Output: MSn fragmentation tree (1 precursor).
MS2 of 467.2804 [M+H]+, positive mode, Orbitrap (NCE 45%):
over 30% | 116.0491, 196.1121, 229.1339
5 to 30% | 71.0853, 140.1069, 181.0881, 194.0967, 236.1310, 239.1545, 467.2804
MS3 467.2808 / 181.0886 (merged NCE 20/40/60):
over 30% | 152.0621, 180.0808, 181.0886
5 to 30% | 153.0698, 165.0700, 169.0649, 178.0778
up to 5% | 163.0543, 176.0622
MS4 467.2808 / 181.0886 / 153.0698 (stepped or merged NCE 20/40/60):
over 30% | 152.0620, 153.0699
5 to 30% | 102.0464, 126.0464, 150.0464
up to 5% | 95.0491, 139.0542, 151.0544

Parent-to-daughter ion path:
C30H35N4O+, minus C17H24N3O gives C13H11N+, minus CH2N gives C12H9+
Identify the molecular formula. C30H34N4O. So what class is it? Organoheterocyclic compounds > Diazinanes > Piperazines. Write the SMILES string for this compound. N#Cc1ccc(CNC(=O)CCCCCN2CCN(c3ccccc3-c3ccccc3)CC2)cc1.
